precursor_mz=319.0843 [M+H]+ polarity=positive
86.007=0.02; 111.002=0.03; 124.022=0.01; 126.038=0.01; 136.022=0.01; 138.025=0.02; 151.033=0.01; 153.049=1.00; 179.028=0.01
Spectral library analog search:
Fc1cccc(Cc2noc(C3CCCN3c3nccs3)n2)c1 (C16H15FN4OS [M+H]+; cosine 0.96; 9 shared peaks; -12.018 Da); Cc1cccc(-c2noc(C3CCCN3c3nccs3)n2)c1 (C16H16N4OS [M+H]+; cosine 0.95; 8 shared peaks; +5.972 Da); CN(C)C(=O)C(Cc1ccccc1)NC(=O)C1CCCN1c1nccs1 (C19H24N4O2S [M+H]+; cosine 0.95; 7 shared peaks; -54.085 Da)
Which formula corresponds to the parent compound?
C12H13F3N4OS
SMILES:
FC(F)(F)CCc1noc(C2CCCN2c2nccs2)n1
What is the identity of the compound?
5-[1-(1,3-thiazol-2-yl)pyrrolidin-2-yl]-3-(3,3,3-trifluoropropyl)-1,2,4-oxadiazole
MS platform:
Bruker timsTOF Pro 2
CE:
40 eV
Collision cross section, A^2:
160.6
